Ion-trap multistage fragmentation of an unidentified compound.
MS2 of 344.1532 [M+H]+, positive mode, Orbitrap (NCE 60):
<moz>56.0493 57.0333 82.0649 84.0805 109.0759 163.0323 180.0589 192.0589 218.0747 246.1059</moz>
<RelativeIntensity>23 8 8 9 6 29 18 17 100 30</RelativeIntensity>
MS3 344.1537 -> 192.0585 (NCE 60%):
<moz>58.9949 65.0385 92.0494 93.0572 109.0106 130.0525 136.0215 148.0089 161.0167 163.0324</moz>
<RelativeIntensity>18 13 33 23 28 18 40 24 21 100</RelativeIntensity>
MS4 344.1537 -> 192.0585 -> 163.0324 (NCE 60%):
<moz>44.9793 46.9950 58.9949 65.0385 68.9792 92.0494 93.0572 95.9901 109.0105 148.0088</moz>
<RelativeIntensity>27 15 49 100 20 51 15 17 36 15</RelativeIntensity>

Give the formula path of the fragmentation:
C17H22N5OS+ -(C8H12N2O)-> C9H10N3S+ -(CH3N)-> C8H7N2S+
{"formula": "C17H21N5OS", "smiles": "CCc1nc(C2CCCCN2c2ncnc3sc(C)c(C)c23)no1"}
